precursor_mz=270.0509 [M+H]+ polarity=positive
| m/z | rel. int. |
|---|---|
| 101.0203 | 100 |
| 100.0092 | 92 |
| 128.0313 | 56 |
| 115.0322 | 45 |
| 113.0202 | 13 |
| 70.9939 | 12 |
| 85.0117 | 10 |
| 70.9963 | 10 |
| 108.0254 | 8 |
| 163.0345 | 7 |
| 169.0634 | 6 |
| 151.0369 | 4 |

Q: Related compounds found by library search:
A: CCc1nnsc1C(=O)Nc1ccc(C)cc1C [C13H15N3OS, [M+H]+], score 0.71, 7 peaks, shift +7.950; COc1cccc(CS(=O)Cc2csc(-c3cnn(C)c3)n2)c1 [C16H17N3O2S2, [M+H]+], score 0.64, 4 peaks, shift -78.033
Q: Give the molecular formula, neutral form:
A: C11H9F2N3OS
Q: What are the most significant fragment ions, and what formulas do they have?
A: 128.0313 C6H4F2N+; 115.0322 C4H7N2S+; 100.0092 C3H4N2S+
Q: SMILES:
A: CCc1nnsc1C(=O)Nc1ccc(F)c(F)c1
Q: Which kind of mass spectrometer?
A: Bruker timsTOF Pro 2
Q: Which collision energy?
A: 60 eV
Q: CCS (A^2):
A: 155.1
